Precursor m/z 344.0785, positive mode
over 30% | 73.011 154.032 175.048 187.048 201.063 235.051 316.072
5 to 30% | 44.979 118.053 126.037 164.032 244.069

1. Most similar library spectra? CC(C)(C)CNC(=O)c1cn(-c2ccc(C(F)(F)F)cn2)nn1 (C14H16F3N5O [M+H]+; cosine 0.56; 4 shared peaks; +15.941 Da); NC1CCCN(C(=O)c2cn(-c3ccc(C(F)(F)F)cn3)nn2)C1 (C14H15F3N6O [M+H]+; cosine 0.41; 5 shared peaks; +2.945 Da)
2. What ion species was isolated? [M+H]+
3. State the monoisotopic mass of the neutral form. 343.0715
4. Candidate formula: C13H12F3N5OS
5. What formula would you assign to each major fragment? 201.063 C9H8F3N2+; 187.048 C8H6F3N2+; 175.048 C7H6F3N2+
6. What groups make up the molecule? amide, pyridine, trifluoromethyl
7. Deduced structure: Cc1nnsc1C(=O)NC1CN(c2cc(C(F)(F)F)ccn2)C1
8. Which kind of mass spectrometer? Orbitrap ID-X, MSn scans merged into one pseudo-MS2
9. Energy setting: NCE 15/20/40/60 merged
